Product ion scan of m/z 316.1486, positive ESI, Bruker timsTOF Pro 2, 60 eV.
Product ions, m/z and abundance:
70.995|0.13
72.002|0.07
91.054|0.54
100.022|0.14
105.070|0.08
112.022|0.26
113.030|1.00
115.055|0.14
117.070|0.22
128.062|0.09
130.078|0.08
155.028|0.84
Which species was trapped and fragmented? [M+H]+
What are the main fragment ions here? 155.028 C6H7N2OS+, 113.030 C5H7NS+, 91.054 C7H7+
Proposed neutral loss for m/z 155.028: C11H15N
Predicted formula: C17H21N3OS
Give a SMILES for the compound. Cc1ncc(CNC(=O)N2CCC(Cc3ccccc3)C2)s1
